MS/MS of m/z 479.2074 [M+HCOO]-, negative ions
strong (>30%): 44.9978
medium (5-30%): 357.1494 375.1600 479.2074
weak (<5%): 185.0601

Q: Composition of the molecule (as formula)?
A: C24H31FO6
Q: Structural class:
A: Lipids and lipid-like molecules > Steroids and steroid derivatives > Hydroxysteroids
Q: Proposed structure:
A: CC1(C)OC2CC3C4CC(F)C5=CC(=O)C=CC5(C)C4C(O)CC3(C)C2(C(=O)CO)O1
Q: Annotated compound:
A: flunisolide
Q: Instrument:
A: Orbitrap ID-X
Q: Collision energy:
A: 20% (normalized)
